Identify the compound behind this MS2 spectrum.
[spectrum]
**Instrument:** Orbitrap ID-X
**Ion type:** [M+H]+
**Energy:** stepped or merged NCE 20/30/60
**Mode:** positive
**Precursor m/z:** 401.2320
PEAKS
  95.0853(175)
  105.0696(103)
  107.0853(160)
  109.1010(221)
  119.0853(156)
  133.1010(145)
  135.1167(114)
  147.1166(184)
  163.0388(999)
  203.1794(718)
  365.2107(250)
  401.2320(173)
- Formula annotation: C24H32O5
- Molecular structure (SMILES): CC1(O)CCC2C(C)(C)C(O)CCC2(C)C1COc1ccc2ccc(=O)oc2c1
- Compound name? 7-[(2,6-dihydroxy-2,5,5,8a-tetramethyl-3,4,4a,6,7,8-hexahydro-1H-naphthalen-1-yl)methoxy]chromen-2-one
- Producing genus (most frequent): Ferula
